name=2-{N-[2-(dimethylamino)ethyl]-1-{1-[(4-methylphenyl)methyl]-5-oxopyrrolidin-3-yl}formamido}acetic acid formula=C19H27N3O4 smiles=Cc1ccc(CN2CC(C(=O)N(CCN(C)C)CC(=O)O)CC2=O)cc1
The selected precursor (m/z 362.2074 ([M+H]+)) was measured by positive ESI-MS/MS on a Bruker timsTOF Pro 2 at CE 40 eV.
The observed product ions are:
{"msms": [[156.066, 100, "C7H10NO3+"], [105.071, 25, "C8H9+"], [317.151, 9, "C17H21N2O4+"], [140.071, 5, "C7H10NO2+"], [130.050, 5, "C5H8NO3+"], [86.061, 3, "C4H8NO+"]]}
